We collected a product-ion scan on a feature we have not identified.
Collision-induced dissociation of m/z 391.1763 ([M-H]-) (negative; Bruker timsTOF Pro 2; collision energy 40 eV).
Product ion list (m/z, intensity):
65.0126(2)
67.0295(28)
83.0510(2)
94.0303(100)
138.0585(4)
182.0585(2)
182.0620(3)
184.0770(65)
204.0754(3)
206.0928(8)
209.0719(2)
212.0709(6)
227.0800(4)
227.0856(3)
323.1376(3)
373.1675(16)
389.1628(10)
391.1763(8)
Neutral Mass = 392.1848
Formula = C22H24N4O3
Smiles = Cc1ccc(C(=O)NC2CC(Cn3cccn3)CC2O)cc1Oc1ccncc1
